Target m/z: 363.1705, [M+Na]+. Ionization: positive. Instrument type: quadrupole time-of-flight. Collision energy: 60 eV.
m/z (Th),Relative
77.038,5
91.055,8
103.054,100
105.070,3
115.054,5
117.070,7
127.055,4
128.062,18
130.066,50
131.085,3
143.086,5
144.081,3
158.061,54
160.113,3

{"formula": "C17H28N2O3S", "smiles": "C(=O)(CN(CCS(C)(=O)=O)C(C)(C)C)Nc1cccc(CC)c1"}
